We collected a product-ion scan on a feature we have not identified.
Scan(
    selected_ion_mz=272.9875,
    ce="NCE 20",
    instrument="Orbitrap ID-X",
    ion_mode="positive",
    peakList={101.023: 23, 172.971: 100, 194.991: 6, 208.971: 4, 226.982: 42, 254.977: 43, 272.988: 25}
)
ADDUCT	[M+H]+
FORMULA	C9H9BrN2O3
CLASS	N-arylamides
GROUPS	carboxylic acid, amide, pyridine, aryl bromide
SMILES	O=C(O)CCC(=O)Nc1ccc(Br)cn1
NAME	Bikinin
